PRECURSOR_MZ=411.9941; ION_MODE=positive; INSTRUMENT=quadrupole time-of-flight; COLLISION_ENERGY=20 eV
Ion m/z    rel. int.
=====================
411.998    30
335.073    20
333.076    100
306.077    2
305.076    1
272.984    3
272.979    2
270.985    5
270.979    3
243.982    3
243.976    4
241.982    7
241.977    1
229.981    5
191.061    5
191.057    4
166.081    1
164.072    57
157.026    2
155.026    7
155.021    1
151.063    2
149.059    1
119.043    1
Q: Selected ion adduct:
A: [M+H]+
Q: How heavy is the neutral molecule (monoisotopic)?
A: 410.9873
Q: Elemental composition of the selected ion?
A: C17H16BrClNO4+
Q: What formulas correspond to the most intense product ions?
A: 333.076 C17H16ClNO4+; 164.072 C9H10NO2+; 155.026 C8H8ClO+
Q: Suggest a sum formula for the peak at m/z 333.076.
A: C17H16ClNO4+
Q: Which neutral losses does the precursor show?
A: Br (a bromine radical) to 333.076
Q: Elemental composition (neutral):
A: C17H15BrClNO4
Q: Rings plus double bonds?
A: 10
Q: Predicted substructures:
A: amide; benzene ring; aryl chloride; aryl bromide
Q: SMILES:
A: Cc1cc(OCC(=O)Nc2cc3c(cc2Br)OCCO3)ccc1Cl
